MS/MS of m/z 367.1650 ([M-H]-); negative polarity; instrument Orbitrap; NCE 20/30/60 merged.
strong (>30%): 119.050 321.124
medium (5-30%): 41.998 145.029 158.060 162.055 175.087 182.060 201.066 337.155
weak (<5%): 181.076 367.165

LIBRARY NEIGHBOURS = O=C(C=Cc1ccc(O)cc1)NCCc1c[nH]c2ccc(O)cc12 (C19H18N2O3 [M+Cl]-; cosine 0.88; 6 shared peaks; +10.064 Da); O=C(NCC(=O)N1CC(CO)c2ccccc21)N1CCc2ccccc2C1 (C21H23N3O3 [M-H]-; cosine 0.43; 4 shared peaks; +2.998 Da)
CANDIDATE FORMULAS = C9H24F4N8OS (-1.9 ppm), C14H29N2O7P (+2.8 ppm), C19H26F2N2OS (-3.0 ppm), C21H24N2O4 (-3.6 ppm); 37 CHNOPSFCl formulas within 5 ppm
FORMULA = C21H24N2O4
PRECURSOR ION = C21H23N2O4-
FRAGMENTS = 337.155 C20H21N2O3-, 321.124 C19H17N2O3-, 182.060 C12H8NO-, 158.060 C10H8NO-, 119.050 C8H7O-
SMILES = CC=C1CN2C3Cc4c([nH]c5ccccc45)C2(O)CC1C3(CO)C(=O)OC
NAME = 19Z-16-epi-Voacarpine
MAIN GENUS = Gelsemium
